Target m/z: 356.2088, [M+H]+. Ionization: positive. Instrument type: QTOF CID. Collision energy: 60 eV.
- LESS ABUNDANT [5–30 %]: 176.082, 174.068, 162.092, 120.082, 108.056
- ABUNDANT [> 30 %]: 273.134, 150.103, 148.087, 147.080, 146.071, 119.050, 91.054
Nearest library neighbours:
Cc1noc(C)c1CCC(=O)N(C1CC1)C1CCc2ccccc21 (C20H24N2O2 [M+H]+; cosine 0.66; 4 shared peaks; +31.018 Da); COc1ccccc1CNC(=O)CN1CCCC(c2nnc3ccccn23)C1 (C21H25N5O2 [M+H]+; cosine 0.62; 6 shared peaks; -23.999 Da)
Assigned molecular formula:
C19H25N5O2
Going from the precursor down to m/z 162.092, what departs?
C9H14N4O
List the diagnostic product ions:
91.054 = benzyl/tropylium
How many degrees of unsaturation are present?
10
Structure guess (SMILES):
CN(C)Cc1ccccc1C(=O)NC1CCCN(c2ccn(C)n2)C1=O
